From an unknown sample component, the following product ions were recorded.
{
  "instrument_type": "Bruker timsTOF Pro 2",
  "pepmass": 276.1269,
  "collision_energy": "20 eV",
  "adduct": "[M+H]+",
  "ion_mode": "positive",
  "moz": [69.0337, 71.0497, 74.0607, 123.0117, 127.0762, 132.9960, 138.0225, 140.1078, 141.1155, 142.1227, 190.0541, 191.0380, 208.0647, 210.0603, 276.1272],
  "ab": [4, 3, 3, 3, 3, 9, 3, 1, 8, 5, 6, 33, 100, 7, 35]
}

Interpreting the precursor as [M+H]+ gives M = 276.1269 - 1.0073, i.e. 275.1196 Da.
18 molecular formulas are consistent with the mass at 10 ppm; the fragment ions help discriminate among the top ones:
C10H15F2N5O2 +0.9 ppm, 92%
C12H21NO4S +1.8 ppm, 96%
C13H14FN5O +5.0 ppm, 90%
C12H21NO4S explains the most fragment signal, so it is taken as the formula (+1.8 ppm, 3 rings plus double bonds).
Annotated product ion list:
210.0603 C10H12NO2S+, loss of C2H10O2
208.0647 C7H14NO4S+, loss of C5H8
191.0380 C7H11O4S+, loss of C5H11N
190.0541 C7H12NO3S+, loss of C5H10O
142.1227 C8H16NO+, loss of C4H6O3S
141.1155 C8H15NO+, loss of C4H7O3S
132.9960 C4H5O3S+, loss of C8H17NO
123.0117 C3H7O3S+, loss of C9H15NO
69.0337 C4H5O+, loss of C8H17NO3S
Note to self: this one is CC(C(=O)NC1CCCC1)S(=O)(=O)C1CCOC1, C12H21NO4S.
